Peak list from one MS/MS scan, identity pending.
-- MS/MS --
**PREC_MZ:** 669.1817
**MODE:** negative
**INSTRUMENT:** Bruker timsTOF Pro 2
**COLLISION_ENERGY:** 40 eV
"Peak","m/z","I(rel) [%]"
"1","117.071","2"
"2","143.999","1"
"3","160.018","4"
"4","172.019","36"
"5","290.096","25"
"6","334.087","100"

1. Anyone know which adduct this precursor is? [2M-H]-
2. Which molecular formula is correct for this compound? C15H17N3O4S
3. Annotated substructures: carboxylic acid; sulfonamide; benzene ring; pyrrolidine; pyrazole
4. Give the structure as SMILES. Cc1[nH]ncc1S(=O)(=O)N1CC(C(=O)O)C(c2ccccc2)C1
